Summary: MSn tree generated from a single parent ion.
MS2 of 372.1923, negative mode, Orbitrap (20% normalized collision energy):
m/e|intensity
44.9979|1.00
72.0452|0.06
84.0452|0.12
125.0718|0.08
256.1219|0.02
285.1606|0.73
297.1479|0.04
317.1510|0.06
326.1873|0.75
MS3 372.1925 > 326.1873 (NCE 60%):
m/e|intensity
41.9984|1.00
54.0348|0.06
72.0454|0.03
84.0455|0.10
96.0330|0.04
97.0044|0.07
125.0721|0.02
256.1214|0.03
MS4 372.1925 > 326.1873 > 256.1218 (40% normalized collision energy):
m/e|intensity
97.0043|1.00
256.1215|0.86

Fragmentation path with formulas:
C20H26N3O4- -(CH2O2)-> C19H24N3O2- -(C4H8N)-> C15H16N2O2-
Question: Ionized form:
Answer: [M+HCOO]-
Question: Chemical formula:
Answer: C19H25N3O2
Question: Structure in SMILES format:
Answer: C(NC(=O)Nc1c(C)noc1CC)C1CCc2ccccc2CC1
